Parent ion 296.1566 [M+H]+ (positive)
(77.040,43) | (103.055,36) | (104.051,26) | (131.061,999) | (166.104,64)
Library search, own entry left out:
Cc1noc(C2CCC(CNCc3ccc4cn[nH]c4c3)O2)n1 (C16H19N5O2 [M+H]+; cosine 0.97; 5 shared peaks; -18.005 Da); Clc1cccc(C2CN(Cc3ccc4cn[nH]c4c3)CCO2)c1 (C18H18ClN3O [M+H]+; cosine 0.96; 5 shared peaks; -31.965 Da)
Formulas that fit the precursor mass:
C18H18FN3 (+2.9 ppm), C17H23ClFN (-3.3 ppm), C14H27Cl2NO (+8.0 ppm); 19 CHNOPSFCl formulas within 10 ppm
Chemical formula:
C18H18FN3
Label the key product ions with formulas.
166.104 C10H13FN+, 131.061 C8H7N2+, 103.055 C8H7+, 77.040 C6H5+
Structure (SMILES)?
Fc1ccccc1C1CCN(Cc2ccc3cn[nH]c3c2)C1
Instrument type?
Bruker timsTOF Pro 2
Which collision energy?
40 eV
Collision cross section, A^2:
173.8
